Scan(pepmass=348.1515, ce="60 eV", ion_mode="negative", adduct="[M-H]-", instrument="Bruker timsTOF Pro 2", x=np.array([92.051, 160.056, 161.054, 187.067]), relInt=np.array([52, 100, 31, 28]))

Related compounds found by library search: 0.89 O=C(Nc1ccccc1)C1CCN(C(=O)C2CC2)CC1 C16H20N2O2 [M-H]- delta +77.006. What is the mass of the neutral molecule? 349.1590. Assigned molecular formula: C21H20FN3O. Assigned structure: c1cccc(NC(=O)C2CCCN(c3ccc4ccc(F)cc4n3)C2)c1. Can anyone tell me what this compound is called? 1-(7-fluoroquinolin-2-yl)-N-phenylpiperidine-3-carboxamide.
